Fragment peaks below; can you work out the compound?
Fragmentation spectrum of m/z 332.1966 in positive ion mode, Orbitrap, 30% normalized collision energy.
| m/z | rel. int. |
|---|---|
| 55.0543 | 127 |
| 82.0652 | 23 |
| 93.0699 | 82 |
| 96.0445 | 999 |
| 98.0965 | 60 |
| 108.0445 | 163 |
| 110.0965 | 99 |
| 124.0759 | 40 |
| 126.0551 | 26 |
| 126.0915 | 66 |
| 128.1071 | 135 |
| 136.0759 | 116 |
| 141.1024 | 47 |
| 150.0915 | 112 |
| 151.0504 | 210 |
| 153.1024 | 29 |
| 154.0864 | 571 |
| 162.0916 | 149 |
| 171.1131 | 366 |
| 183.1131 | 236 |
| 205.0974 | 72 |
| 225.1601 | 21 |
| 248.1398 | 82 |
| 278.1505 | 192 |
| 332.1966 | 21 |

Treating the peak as [M+H]+ leaves a neutral of 332.1966 - 1.0073 = 331.1893 Da.
With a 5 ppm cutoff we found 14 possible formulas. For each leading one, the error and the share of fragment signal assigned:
C18H25N3O3 -0.8 ppm, 100%
C12H26N7O2P +2.3 ppm, 93%
C11H22FN9O2 +3.8 ppm, 93%
C15H26FN3O4 -4.3 ppm, 82%
C18H25N3O3 was retained as the molecular formula: -0.8 ppm, RDBE 8, best fragment agreement.
Product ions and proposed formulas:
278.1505 C14H20N3O3+, loss of C4H6
183.1131 C9H15N2O2+, loss of C9H11NO
171.1131 C8H15N2O2+, loss of C10H11NO
154.0864 C8H12NO2+, loss of C10H14N2O
151.0504 C7H7N2O2+, loss of C11H19NO
108.0445 C6H6NO+, loss of C12H20N2O2
96.0445 C5H6NO+, loss of C13H20N2O2
So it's O=C(NCc1ccc(OCC2CC2)nc1)N1CCC2(CCO2)CC1, which fits C18H25N3O3.
